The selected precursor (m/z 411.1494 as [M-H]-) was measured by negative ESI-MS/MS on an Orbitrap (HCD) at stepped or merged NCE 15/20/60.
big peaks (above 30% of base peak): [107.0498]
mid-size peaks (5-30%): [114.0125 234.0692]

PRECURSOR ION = C21H23N4O3S-
FRAGMENTS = 114.0125 C3H4N3S-; 107.0498 C7H7O-
FORMULA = C21H24N4O3S
RDBE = 12
GROUPS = amide, methoxy, thioether, benzene ring
SMILES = n1nc(SCC(=O)NCc2ccc(OC)cc2)n(C)c1COc1ccccc1C
